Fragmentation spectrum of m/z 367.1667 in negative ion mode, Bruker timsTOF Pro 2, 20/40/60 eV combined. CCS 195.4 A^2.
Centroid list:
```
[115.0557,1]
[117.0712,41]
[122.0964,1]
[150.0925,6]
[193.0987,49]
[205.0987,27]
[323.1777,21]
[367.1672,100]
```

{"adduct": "[M-H]-", "fragments": "323.1777 C20H23N2O2-; 205.0987 C11H13N2O2-; 193.0987 C10H13N2O2-; 150.0925 C9H12NO-; 117.0712 C9H9-", "neutral_losses": "CO2 (carbon dioxide) to 323.1777", "formula": "C21H24N2O4", "smiles": "CC(C)Cc1cc(C(=O)N2CC(C(=O)O)C(c3ccccc3)C2)cc(O)n1", "name": "(3S,4R)-1-[2-hydroxy-6-(2-methylpropyl)pyridine-4-carbonyl]-4-phenylpyrrolidine-3-carboxylic acid"}
